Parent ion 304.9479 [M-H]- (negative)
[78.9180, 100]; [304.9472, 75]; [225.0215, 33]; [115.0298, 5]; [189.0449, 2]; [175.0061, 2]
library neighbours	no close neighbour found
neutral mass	305.9559
formula	C13H8BrClN2
precursor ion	C13H7BrClN2-
fragments	225.0215 C13H6ClN2-, 115.0298 C7H3N2-, 78.9180 Br-
neutral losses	BrH (hydrogen bromide) to 225.0215
smiles	Clc1ccc2nc(-c3cccc(Br)c3)[nH]c2c1
instrument	Orbitrap ID-X, MSn scans merged into one pseudo-MS2
collision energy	stepped or merged NCE 20/40/45/60
